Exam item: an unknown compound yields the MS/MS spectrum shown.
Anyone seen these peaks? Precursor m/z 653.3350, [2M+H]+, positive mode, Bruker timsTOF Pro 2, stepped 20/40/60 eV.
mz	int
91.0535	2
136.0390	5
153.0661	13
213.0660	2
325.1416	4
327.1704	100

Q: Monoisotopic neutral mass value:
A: 326.1630
Q: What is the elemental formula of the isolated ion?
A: C38H45N4O6+
Q: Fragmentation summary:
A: 327.1704 C19H23N2O3+, 153.0661 C7H9N2O2+, 136.0390 C7H6NO2+
Q: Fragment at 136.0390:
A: C7H6NO2+
Q: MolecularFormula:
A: C19H22N2O3
Q: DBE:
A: 10
Q: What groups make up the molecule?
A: amide; benzene ring; pyridine
Q: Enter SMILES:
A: Cn1ccc(C(=O)NCC2(c3ccccc3)CCOCC2)cc1=O
